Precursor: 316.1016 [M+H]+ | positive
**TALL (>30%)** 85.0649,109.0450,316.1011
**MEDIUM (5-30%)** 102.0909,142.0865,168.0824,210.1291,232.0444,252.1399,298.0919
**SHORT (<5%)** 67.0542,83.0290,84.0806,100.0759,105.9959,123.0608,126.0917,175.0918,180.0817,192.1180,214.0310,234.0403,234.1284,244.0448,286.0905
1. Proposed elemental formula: C14H18FNO4S
2. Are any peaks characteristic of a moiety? 109.0450 = fluorobenzyl
3. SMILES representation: O=C(CS(=O)(=O)Cc1cccc(F)c1)NCC1CCCO1
4. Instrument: Bruker timsTOF Pro 2
5. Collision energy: 20 eV
6. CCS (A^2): 166.6
